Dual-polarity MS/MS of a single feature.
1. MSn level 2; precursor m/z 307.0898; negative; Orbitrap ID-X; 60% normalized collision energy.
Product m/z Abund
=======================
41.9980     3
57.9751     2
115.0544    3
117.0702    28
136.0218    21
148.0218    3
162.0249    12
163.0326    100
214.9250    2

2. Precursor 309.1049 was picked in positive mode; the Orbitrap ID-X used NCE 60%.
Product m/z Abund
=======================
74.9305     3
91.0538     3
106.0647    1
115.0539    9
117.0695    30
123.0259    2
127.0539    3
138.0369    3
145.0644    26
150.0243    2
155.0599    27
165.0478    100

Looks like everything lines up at 308.0971 from 307.0898 as [M-H]-, 308.0976 from 309.1049 as [M+H]+ neutral.
- Proposed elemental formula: C18H16N2OS
- Peak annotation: from the [M-H]- precursor, 163.0326 C8H7N2S-, 162.0249 C8H6N2S-, 136.0218 C7H6NS-, 117.0702 C9H9-, 41.9980 CNO-
- Compound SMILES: Cc1ccc2nc(NC(=O)C3CC3c3ccccc3)sc2c1
